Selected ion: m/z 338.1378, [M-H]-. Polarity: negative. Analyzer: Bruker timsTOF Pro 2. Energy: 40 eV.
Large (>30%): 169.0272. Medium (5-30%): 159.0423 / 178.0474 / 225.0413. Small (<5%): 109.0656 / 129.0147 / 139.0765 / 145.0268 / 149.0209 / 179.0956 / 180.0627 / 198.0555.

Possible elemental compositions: C18H20F3NO2 (+1.4 ppm), C15H30ClNOS2 (-1.9 ppm), C14H27FNO3PS (+5.2 ppm), C13H21N7O2S (-7.9 ppm); 50 CHNOPSFCl formulas within 10 ppm. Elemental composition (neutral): C18H20F3NO2. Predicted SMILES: O=C(CC1CCCCC1O)NCC#Cc1ccc(C(F)(F)F)cc1.
